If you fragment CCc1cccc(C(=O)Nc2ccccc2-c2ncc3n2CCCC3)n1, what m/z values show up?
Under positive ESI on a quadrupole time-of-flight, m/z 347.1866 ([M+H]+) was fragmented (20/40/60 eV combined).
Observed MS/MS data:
79.055 5 C6H7+
106.066 8 C7H8N+
108.081 6 C7H10N+
198.067 15 C11H8N3O+
240.114 57 C14H14N3O+
287.130 3 C18H15N4+
329.177 15 C21H21N4+
347.188 100 C21H23N4O+
